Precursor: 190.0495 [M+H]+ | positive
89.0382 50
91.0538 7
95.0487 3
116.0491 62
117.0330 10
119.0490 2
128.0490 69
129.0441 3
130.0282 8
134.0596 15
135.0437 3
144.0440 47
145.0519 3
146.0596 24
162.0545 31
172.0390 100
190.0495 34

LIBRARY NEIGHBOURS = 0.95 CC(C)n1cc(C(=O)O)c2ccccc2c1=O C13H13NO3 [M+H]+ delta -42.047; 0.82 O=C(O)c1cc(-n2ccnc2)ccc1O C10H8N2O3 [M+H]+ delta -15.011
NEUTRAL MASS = 189.0426
CANDIDATE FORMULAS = C8H9F2NS (-0.8 ppm), C10H7NO3 (-2.0 ppm), C5H7F4NO2 (+4.9 ppm); 4 CHNOPSFCl formulas within 5 ppm
FORMULA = C10H7NO3
PRECURSOR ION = C10H8NO3+
FRAGMENTS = 172.0390 C10H6NO2+; 128.0490 C9H6N+; 116.0491 C8H6N+
NEUTRAL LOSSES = H2O (water) to 172.0390
RDBE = 8
SMILES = O=C(O)c1c[nH]c(=O)c2ccccc12
INSTRUMENT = Orbitrap ID-X
COLLISION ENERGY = 45% (normalized)
